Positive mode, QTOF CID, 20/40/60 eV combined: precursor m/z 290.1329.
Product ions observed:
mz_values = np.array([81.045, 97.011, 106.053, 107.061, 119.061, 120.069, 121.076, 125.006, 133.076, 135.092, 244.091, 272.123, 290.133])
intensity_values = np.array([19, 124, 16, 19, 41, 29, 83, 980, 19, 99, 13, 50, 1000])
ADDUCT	[M+H]+
PRECURSOR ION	C15H20N3OS+
FORMULA	C15H19N3OS
RDBE	8
SMILES	Cc1cscc1C(=O)N(C)CC1CCn2ccnc2C1
